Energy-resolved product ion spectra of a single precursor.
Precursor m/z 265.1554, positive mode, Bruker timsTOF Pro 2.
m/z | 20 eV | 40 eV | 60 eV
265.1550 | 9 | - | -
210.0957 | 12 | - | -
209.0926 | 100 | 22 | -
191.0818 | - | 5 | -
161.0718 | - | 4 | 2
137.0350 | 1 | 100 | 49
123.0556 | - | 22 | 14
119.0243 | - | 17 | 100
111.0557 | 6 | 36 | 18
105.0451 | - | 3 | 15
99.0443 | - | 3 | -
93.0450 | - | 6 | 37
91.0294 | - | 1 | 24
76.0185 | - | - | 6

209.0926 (C10H13N2O3+) rules the low-energy spectrum, and 119.0243 (C6H3N2O+) rules the high-energy one.
- Fragmented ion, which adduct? [M+H]+
- Candidate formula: C14H20N2O3
- Identified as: N-[6-(2-methylpropoxy)pyridin-3-yl]oxolane-3-carboxamide
- What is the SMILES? CC(C)COc1ccc(NC(=O)C2CCOC2)cn1
